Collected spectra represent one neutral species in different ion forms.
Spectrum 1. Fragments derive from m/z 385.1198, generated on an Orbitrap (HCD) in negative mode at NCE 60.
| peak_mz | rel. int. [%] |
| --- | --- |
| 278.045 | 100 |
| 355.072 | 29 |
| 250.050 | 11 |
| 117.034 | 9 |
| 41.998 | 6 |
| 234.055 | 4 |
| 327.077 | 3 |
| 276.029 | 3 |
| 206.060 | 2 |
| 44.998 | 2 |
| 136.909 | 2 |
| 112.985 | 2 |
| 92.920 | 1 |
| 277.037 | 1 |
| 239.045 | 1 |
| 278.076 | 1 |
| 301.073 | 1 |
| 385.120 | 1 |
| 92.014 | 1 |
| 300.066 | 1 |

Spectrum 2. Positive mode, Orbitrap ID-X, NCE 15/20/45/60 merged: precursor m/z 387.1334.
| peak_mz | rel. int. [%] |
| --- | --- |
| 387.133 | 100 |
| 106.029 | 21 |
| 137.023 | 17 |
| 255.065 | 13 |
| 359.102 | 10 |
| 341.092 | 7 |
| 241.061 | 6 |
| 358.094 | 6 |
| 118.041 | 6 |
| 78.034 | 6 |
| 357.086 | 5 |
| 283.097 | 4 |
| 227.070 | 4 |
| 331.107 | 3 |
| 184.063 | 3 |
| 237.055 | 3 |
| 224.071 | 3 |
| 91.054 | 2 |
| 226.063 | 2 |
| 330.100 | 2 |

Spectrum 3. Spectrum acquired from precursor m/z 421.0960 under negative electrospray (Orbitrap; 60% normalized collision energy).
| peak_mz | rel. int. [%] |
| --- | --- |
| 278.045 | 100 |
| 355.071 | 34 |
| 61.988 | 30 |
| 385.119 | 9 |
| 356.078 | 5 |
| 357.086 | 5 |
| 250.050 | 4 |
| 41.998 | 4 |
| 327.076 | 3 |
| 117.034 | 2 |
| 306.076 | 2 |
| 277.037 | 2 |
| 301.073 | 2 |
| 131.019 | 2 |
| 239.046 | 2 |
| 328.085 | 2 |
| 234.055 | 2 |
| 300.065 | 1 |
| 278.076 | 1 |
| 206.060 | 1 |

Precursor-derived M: 386.1271 from 385.1198 as [M-H]-, 386.1261 from 387.1334 as [M+H]+, 386.1266 from 421.0960 as [M+Cl]-.
1. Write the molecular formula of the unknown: C23H18N2O4
2. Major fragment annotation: from the [M-H]- precursor, 355.072 C21H11N2O4-; 278.045 C16H8NO4-; 250.050 C15H8NO3-; 117.034 C8H5O-; 41.998 CNO-
3. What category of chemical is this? Phenylpropanoids and polyketides / Flavonoids
4. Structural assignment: CCOc1ccccc1-c1cc(=O)c2ccc(NC(=O)c3ccncc3)cc2o1
